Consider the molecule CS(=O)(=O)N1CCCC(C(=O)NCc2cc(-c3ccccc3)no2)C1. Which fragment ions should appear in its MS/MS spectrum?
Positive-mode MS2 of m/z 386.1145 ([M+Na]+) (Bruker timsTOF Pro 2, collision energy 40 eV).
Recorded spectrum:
LARGE (above 30% of base peak): [386.116 [C17H21N3NaO4S+], 197.069 [C10H10N2NaO+]]
MEDIUM (5-30%): [269.056, 251.083, 251.074, 225.070, 225.066 [C13H9N2O2+], 212.037, 212.033, 189.011, 106.073]
SMALL (below 5%): [303.112, 295.095, 241.077, 241.065, 202.093, 160.040 [C4H11NNaO2S+], 122.036, 94.044]
Ion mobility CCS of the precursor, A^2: 185.1
